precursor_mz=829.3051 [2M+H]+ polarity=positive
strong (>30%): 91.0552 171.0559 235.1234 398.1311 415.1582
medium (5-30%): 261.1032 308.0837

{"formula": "C24H19FN4O2", "smiles": "C(N)(=O)c1cc(NC(=O)c2cn(Cc3ccccc3)nc2-c2ccccc2)ccc1F", "name": "1-benzyl-N-(3-carbamoyl-4-fluorophenyl)-3-phenyl-1H-pyrazole-4-carboxamide", "instrument": "Bruker timsTOF Pro 2", "collision_energy": "60 eV", "ccs": "279.0"}
